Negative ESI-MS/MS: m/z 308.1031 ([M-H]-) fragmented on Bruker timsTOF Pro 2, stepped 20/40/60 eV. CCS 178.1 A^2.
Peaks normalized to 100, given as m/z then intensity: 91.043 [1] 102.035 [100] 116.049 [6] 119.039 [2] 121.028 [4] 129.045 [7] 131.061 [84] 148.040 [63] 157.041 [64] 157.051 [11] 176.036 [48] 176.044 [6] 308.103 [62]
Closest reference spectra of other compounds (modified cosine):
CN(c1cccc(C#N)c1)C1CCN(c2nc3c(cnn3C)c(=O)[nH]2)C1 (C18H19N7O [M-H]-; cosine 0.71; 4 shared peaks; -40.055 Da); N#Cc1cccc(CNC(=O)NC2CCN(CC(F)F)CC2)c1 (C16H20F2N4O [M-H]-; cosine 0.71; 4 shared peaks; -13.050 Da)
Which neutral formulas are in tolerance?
C12H16ClN7O (-0.4 ppm), C17H15N3O3 (-3.1 ppm), C12H18F3N3OS (-6.1 ppm); 40 CHNOPSFCl formulas within 10 ppm
Predicted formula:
C17H15N3O3
Any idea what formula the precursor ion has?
C17H14N3O3-
Q: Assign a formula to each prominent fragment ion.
176.036 C9H6NO3-; 157.041 C9H5N2O-; 148.040 C8H6NO2-; 131.061 C8H7N2-; 102.035 C7H4N-
Degrees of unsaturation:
12
Detected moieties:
nitrile, urea, benzene ring
Structure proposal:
N#Cc1cccc(CNC(=O)NCc2ccc3c(c2)OCO3)c1
